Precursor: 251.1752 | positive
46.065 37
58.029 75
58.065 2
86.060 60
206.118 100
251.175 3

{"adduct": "[M+H]+", "formula": "C14H22N2O2", "neutral_losses": "C2H7N (dimethylamine or ethylamine) to 206.118", "smiles": "CCN(C)C(=O)Oc1cccc(C(C)N(C)C)c1", "name": "rivastigmine", "instrument": "Orbitrap ID-X", "collision_energy": "merged NCE 15/20/30/60"}
